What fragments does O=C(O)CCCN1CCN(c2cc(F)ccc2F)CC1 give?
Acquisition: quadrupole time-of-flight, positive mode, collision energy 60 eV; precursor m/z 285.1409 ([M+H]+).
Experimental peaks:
high (over 30%): 109.0454 135.0487 140.0320 [C7H4F2N+] 156.0629 [C8H8F2N+]. mid (5 to 30%): 75.0239 83.0296 87.0450 [C4H7O2+] 95.0303 101.0208 112.0762 [C6H10NO+] 113.0209 [C6H3F2+] 114.0283 [C6H4F2+] 116.0507 119.0303 127.0363 [C7H5F2+] 128.0312 [C6H4F2N+] 136.0567 142.0466 [C7H6F2N+] 154.0475 [C8H6F2N+] 181.0575 [C9H7F2N2+].
